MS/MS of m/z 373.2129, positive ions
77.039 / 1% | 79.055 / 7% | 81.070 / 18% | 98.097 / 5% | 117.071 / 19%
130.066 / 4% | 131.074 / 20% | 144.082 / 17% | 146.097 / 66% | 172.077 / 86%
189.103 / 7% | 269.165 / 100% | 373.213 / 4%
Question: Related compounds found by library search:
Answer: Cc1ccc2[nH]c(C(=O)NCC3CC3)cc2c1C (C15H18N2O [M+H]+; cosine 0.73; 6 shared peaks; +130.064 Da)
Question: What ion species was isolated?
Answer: [M+H]+
Question: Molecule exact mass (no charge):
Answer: 372.2049
Question: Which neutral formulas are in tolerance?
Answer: C14H34ClN4O3P (-0.2 ppm), C16H31F3N2O2S (-0.6 ppm), C21H28N2O4 (+1.9 ppm), C21H29ClN4 (-6.6 ppm), C12H27F3N8S (+6.6 ppm); 56 CHNOPSFCl formulas within 10 ppm
Question: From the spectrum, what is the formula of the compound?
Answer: C21H28N2O4
Question: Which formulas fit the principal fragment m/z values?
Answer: 269.165 C17H21N2O+, 172.077 C11H10NO+, 146.097 C10H12N+, 131.074 C9H9N+, 81.070 C6H9+
Question: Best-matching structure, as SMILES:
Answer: c1(C(=O)NC2CCC(OCC(=O)OCC)CC2)cc2c(C)c(C)ccc2[nH]1
Question: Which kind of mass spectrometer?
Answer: Bruker timsTOF Pro 2
Question: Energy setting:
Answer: stepped 20/40/60 eV
Question: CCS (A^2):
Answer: 199.9
